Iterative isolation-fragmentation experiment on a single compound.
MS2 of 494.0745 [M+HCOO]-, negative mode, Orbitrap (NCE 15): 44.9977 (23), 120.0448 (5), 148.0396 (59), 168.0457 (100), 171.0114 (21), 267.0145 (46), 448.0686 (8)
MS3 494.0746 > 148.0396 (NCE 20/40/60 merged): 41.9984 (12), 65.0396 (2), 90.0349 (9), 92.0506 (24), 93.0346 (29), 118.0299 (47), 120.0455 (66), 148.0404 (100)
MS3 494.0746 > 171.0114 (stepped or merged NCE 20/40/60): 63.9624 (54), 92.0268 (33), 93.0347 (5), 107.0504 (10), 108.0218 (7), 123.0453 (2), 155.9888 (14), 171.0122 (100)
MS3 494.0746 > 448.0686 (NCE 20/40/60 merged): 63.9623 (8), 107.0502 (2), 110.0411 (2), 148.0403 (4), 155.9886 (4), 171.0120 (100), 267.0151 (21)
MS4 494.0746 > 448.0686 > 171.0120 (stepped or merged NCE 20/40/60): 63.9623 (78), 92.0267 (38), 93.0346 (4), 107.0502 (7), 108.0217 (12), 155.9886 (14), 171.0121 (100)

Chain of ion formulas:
C22H21FNO7S2- -(C14H15FO5S2)-> C8H6NO2-
C22H21FNO7S2- -(C15H14FNO4S)-> C7H7O3S-
C22H21FNO7S2- -(CH2O2)-> C21H19FNO5S2- -(C14H12FNO2S)-> C7H7O3S-
Proposed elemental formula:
C21H20FNO5S2
Output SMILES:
COc1ccc(S(=O)(=O)C(CNC(=O)COc2ccccc2F)c2cccs2)cc1
